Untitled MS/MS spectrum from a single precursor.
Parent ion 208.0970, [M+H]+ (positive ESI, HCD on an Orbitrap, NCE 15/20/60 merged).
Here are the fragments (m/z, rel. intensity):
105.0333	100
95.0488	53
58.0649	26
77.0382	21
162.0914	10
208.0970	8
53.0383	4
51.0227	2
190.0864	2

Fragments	105.0333 C7H5O+; 77.0382 C6H5+; 58.0649 C3H8N+
Diagnostic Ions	105.0333 = benzoyl, 77.0382 = phenyl
Formula	C11H13NO3
Smiles	CC(C)(NC(=O)c1ccccc1)C(=O)O
Name	N-benzoyl-2-methylalanine
